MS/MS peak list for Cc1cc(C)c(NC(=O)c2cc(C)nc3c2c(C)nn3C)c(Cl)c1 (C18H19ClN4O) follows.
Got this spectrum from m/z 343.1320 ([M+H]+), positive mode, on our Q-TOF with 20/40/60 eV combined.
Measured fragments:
118.065	10
133.077	2
146.072	11
154.043	3
160.087	18
161.095	25
178.098	4
188.083	4
307.156	5
343.134	100
Ion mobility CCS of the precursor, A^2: 183.0
